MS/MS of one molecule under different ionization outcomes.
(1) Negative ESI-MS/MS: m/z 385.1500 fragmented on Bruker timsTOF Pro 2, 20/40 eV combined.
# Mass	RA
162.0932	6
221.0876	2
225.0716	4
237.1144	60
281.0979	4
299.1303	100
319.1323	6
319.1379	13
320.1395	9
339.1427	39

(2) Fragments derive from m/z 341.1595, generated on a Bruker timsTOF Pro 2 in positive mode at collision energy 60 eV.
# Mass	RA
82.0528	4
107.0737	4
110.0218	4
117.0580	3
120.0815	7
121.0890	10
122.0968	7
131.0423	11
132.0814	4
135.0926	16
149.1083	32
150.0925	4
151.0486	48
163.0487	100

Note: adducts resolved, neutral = 340.1518 from 385.1500 as [M+HCOO]-, 340.1522 from 341.1595 as [M+H]+.
formula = C16H19F3N4O
fragments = from the [M+H]+ precursor, 163.0487 C6H6F3N2+, 151.0486 C5H6F3N2+, 150.0925 C9H12NO+, 122.0968 C8H12N+, 82.0528 C4H6N2+
smiles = CC(=O)Nc1c(C)ccc(NCc2nccn2CC(F)(F)F)c1C
